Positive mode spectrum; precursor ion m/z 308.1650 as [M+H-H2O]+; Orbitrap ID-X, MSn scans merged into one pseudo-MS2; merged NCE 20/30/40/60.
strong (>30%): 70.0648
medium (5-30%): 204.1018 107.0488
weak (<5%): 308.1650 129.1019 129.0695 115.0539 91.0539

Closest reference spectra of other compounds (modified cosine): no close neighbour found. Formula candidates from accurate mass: C20H23NO3 (+1.5 ppm), C17H24FNO4 (-2.0 ppm), C18H25F2NS (+2.2 ppm), C12H27N3O5S (+3.5 ppm), C15H24ClN5O (+4.2 ppm); 14 CHNOPSFCl formulas within 5 ppm. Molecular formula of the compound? C20H23NO3. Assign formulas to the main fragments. 204.1018 C12H14NO2+, 107.0488 C7H7O+, 91.0539 C7H7+, 70.0648 C4H8N+. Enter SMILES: O=C(Cc1ccc(O)cc1)N1CCCC1CC(O)c1ccccc1.
